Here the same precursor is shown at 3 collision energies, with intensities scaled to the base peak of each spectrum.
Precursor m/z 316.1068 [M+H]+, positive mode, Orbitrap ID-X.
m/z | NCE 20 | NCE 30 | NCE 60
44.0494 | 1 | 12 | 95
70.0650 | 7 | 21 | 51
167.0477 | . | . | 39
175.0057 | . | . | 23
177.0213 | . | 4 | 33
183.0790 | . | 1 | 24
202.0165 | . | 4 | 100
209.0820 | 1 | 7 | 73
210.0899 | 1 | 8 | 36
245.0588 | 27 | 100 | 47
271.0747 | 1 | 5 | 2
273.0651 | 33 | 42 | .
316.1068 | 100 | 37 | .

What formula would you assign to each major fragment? 273.0651 C12H10ClN6+; 70.0650 C4H8N+; 44.0494 C2H6N+
Elemental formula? C14H14ClN7
Output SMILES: Clc1ccc(-n2nnc3c(N4CCNCC4)ncnc32)cc1
